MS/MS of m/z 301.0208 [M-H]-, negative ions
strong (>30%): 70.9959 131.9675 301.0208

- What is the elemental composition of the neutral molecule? C15H11ClN2OS
- Give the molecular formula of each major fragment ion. 131.9675 C4H3ClNS-
- Output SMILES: Cc1nc(Cl)sc1C(=O)Nc1ccc2ccccc2c1
- Instrument: Orbitrap ID-X, MSn scans merged into one pseudo-MS2
- Energy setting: NCE 20/30/40/60 merged
